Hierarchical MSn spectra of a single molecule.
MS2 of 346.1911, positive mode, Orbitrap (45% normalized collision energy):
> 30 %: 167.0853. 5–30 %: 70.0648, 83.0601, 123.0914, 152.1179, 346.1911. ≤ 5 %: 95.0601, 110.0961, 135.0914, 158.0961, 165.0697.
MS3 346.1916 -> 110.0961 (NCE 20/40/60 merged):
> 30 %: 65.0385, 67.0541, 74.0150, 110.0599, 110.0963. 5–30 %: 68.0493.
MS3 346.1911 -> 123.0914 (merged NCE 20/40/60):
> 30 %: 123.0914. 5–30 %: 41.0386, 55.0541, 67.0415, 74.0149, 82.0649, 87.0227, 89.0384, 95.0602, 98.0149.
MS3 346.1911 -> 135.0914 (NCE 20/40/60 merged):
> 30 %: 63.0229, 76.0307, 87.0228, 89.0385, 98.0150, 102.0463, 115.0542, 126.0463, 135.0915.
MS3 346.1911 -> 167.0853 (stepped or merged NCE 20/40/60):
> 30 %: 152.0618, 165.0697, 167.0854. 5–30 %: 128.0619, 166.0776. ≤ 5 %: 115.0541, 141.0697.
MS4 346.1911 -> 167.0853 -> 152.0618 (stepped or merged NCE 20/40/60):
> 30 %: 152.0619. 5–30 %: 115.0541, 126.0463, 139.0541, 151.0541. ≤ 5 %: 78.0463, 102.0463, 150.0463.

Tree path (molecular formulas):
C22H24N3O+ -(C15H13NO)-> C7H11N2+
C22H24N3O+ -(C14H13NO)-> C8H11N2+
C22H24N3O+ -(C9H13N3O)-> C13H11+ -(CH3)-> C12H8+
Adduct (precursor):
[M+H]+
Determine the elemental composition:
C22H23N3O
Connectivity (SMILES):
Cc1nccn1CC1CN(C(=O)C(c2ccccc2)c2ccccc2)C1
Structure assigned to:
1-{3-[(2-methyl-1H-imidazol-1-yl)methyl]azetidin-1-yl}-2,2-diphenylethan-1-one
